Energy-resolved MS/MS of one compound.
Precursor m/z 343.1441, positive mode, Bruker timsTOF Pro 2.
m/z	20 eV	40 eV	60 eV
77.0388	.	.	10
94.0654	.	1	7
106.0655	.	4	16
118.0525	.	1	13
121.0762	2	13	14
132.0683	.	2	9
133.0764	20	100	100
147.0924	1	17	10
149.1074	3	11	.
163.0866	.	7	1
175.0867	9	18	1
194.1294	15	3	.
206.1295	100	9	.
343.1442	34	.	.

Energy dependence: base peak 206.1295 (C11H16N3O+) at low CE -> 133.0764 (C8H9N2+) at high CE.
adduct: [M+H]+
fragments: 206.1295 C11H16N3O+, 194.1294 C10H16N3O+, 175.0867 C10H11N2O+, 149.1074 C9H13N2+, 147.0924 C9H11N2+, 133.0764 C8H9N2+, 121.0762 C7H9N2+, 118.0525 C7H6N2+
formula: C14H22N4O4S
smiles: C1(=O)CCC(CNS(=O)(=O)C2COC2)C(c2cnn(C)c2)N1C
